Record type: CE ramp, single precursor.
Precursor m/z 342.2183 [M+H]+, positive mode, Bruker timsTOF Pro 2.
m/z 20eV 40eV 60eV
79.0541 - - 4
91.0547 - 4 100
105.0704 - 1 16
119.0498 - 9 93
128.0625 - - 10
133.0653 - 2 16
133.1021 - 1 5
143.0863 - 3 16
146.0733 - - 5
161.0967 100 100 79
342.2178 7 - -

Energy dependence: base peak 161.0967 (C11H13O+) at low CE -> 91.0547 (C7H7+) at high CE.
Question: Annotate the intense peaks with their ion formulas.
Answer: 161.0967 C11H13O+; 143.0863 C11H11+; 133.0653 C9H9O+; 119.0498 C8H7O+; 105.0704 C8H9+; 91.0547 C7H7+
Question: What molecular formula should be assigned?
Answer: C20H27N3O2
Question: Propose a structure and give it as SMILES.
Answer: CCn1ccnc1C1OCCC1NCc1ccc2c(c1)CC(C)(C)O2
